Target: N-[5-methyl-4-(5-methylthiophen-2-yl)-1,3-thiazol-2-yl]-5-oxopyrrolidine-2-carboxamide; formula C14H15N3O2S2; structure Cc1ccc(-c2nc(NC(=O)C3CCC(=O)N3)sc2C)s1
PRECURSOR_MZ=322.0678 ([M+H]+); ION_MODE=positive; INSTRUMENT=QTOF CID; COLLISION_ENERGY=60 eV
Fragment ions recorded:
MAJOR (above 30% of base peak): 84.0443, 125.0425, 135.0266, 136.0342, 151.0445, 153.9906, 169.0148, 211.0363 | MODERATE (5-30%): 91.0541, 111.0261, 152.9828, 166.9991
